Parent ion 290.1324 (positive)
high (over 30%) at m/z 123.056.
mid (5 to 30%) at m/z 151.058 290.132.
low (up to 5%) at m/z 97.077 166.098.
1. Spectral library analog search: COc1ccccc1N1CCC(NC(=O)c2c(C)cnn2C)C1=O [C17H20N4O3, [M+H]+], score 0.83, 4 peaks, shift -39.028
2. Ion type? [M+H]+
3. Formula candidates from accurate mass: C15H19N3OS (+0.8 ppm), C16H20NO2P (+6.8 ppm), C7H15F4N7O (-7.9 ppm); 25 CHNOPSFCl formulas within 10 ppm
4. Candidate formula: C15H19N3OS
5. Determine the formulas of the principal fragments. 166.098 C8H12N3O+; 151.058 C9H11S+; 123.056 C6H7N2O+; 97.077 C5H9N2+
6. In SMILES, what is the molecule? Cc1ccc(SCCNC(=O)c2cnn(C)c2C)cc1
7. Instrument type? Bruker timsTOF Pro 2
8. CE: 20 eV
9. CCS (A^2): 169.1
